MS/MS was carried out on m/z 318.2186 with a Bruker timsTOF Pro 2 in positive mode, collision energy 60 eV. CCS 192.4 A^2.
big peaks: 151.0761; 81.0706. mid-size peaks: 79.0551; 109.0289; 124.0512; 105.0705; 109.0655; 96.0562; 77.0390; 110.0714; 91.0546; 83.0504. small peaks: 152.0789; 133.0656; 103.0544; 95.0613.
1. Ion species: [M+H]+
2. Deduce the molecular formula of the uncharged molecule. C18H27N3O2
3. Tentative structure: Cc1oc(C(C)C)cc1C(=O)Nc1cnn(CCC(C)C)c1C
